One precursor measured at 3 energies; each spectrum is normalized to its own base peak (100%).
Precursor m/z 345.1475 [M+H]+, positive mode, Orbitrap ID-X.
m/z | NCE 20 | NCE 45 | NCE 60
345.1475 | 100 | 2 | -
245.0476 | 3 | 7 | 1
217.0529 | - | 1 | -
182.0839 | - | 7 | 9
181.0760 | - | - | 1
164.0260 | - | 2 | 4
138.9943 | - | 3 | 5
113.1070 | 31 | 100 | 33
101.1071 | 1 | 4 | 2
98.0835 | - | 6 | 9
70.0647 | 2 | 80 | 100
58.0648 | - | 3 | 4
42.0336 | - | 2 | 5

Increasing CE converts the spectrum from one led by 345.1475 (C18H22ClN4O+) to one led by 70.0647 (C4H8N+).
1. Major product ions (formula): 113.1070 C6H13N2+, 70.0647 C4H8N+
2. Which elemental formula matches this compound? C18H21ClN4O
3. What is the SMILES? CN1CCN(CC(C#N)Cc2cc(-c3ccccc3Cl)on2)CC1
